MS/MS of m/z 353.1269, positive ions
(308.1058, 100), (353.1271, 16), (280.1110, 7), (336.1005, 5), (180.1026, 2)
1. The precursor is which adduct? [M+H]+
2. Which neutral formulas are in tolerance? C17H21ClN2O4 (+1.8 ppm), C9H19F3N4O7 (-2.7 ppm), C10H23F2N2O7P (-4.2 ppm), C13H19F3N4O2S (+4.4 ppm), C23H16N2O2 (-4.4 ppm); 90 CHNOPSFCl formulas within 10 ppm
3. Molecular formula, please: C17H21ClN2O4
4. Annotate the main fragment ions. 336.1005 C17H19ClNO4+, 308.1058 C16H19ClNO3+, 280.1110 C15H19ClNO2+
5. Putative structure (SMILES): NC(=O)C1CCC(C(=O)N2CCC(Oc3ccccc3Cl)CC2)O1
6. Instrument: Bruker timsTOF Pro 2
7. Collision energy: 20 eV
8. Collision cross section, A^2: 182.4
